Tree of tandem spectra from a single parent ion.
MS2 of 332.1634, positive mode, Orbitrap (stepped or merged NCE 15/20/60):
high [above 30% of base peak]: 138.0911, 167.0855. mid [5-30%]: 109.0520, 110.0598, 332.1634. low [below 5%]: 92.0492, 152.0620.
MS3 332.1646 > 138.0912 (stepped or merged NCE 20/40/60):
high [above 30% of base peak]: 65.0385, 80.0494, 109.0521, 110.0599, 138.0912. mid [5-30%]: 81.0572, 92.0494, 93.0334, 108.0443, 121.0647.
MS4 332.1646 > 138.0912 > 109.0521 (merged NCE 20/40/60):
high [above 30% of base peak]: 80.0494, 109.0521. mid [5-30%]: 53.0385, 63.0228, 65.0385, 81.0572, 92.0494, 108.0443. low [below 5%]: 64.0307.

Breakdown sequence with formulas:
C22H22NO2+ -(C14H10O)-> C8H12NO+ -(C2H5)-> C6H7NO+
adduct: [M+H]+
formula: C22H21NO2
smiles: CCOc1ccccc1NC(=O)Cc1ccc(-c2ccccc2)cc1
